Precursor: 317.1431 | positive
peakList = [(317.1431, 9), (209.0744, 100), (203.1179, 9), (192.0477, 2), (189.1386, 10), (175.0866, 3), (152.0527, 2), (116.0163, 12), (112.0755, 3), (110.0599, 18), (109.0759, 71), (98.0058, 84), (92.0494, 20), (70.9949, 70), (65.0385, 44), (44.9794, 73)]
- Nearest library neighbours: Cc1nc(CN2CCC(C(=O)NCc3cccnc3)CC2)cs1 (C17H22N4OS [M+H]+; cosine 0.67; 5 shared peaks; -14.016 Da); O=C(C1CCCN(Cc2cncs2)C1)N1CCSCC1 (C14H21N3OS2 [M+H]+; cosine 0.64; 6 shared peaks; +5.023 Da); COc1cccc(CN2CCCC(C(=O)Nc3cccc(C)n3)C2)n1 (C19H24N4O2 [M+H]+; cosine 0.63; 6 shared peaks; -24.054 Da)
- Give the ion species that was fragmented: [M+H]+
- Possible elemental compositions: C16H20N4OS (+0.1 ppm), C8H24N6O3S2 (+2.2 ppm), C13H21FN4O2S (-3.5 ppm), C11H24O10 (-3.6 ppm), C10H23Cl2FN6 (+4.1 ppm); 20 CHNOPSFCl formulas within 5 ppm
- Based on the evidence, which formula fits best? C16H20N4OS
- What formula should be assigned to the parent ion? C16H21N4OS+
- What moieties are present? amide; tertiary amine; pyridine; piperidine; thiazole
- Inferred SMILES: Cc1cccc(NC(=O)C2CCCN(Cc3cscn3)C2)n1
- Instrument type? Orbitrap ID-X, MSn scans merged into one pseudo-MS2
- Which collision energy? stepped or merged NCE 20/30/40/60
